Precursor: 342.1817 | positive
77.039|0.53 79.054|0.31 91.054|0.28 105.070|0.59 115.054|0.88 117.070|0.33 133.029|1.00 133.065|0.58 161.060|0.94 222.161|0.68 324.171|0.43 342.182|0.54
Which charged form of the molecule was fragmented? [M+H]+. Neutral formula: C19H23N3O3. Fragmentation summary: 161.060 C10H9O2+, 133.029 C8H5O2+, 115.054 C9H7+. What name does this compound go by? rac-2-cyclopropoxy-N-[(1R,2R)-2-hydroxy-4-[(1H-pyrazol-1-yl)methyl]cyclopentyl]benzamide. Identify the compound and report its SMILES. c1ccn(CC2CC(O)C(NC(=O)c3ccccc3OC3CC3)C2)n1. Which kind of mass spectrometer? Bruker timsTOF Pro 2. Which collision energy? stepped 20/40/60 eV. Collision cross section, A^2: 181.5.
